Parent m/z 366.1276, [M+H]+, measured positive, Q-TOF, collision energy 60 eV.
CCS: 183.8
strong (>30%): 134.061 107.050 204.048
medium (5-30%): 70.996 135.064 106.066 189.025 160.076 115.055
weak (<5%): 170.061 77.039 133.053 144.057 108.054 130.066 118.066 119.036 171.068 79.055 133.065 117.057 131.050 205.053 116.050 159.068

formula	C20H19N3O2S
smiles	COc1ccccc1-c1nc(CN2c3ccccc3CC2C(N)=O)cs1
name	(2S)-1-{[2-(2-methoxyphenyl)-1,3-thiazol-4-yl]methyl}-2,3-dihydro-1H-indole-2-carboxamide
